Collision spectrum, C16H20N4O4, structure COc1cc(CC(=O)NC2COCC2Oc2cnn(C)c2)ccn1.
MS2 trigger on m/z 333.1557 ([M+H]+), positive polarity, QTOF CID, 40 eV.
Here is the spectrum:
Intense (> 30 %):
123.0685, 150.0556 [C8H8NO2+]
Moderate (5–30 %):
94.0658 [C6H8N+], 99.0560 [C4H7N2O+], 122.0608 [C7H8NO+], 167.0819 [C8H11N2O2+], 193.0977 [C10H13N2O2+]
Faint (≤ 5 %):
92.0501 [C6H6N+], 111.0559 [C5H7N2O+], 113.0718 [C5H9N2O+], 118.0295 [C7H4NO+], 184.1085 [C8H14N3O2+]
